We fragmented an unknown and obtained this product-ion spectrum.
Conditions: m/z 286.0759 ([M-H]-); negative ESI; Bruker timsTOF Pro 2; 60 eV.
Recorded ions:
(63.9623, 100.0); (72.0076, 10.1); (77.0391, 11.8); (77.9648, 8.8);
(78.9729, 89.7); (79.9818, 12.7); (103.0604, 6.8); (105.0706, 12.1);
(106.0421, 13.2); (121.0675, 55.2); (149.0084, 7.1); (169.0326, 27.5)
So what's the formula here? C12H17NO5S
Can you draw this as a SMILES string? CCc1ccccc1S(=O)(=O)NC(C(=O)O)C(C)O
Assigned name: (2S,3S)-2-(2-ethylbenzenesulfonamido)-3-hydroxybutanoic acid
